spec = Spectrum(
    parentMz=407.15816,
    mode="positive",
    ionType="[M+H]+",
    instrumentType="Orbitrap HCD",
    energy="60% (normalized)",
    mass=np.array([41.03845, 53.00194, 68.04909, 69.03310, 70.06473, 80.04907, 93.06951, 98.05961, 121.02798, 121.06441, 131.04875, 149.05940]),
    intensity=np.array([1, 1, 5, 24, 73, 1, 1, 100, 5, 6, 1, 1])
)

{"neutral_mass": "406.1504", "fragments": "121.06441 C8H9O+, 98.05961 C5H8NO+, 70.06473 C4H8N+, 69.03310 C4H5O+, 68.04909 C4H6N+", "diagnostic_ions": "70.06473 = pyrrolinium (proline/pyrrolidine immonium)", "formula": "C21H21F3N2O3", "rdbe": "11", "smiles": "CCOc1ccccc1C(=O)N(CN1CCCC1=O)c1cccc(C(F)(F)F)c1"}
